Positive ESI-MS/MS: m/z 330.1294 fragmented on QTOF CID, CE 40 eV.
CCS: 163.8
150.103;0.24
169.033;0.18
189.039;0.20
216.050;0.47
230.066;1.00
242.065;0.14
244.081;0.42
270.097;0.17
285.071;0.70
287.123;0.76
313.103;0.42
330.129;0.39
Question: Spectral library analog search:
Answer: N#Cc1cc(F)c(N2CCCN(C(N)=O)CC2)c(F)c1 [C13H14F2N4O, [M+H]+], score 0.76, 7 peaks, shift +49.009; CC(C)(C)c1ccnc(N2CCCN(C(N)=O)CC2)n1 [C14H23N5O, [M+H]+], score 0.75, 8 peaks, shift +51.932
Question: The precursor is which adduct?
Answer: [M+H]+
Question: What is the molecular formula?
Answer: C12H14F3N7O
Question: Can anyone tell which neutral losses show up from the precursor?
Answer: H3N (ammonia) to 313.103, CHNO (isocyanic acid) to 287.123
Question: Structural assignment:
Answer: NC(=O)N1CCCN(c2ccc3nnc(C(F)(F)F)n3n2)CC1
